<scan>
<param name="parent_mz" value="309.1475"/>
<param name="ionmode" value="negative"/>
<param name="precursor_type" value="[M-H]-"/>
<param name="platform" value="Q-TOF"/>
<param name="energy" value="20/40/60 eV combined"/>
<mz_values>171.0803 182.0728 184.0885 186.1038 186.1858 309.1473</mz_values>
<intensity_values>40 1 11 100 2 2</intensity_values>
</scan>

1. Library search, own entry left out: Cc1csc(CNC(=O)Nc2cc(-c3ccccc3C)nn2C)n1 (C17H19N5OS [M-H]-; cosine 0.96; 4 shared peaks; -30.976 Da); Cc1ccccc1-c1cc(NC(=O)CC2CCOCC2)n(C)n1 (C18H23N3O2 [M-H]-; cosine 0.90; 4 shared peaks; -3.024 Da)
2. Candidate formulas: C18H21F3O (+1.1 ppm), C16H18N6O (+1.8 ppm), C14H28Cl2N2O (-10.0 ppm); 33 CHNOPSFCl formulas within 10 ppm
3. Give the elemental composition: C16H18N6O
4. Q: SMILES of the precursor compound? Cc1ccccc1-c1cc(NC(=O)Nc2cnn(C)c2)n(C)n1
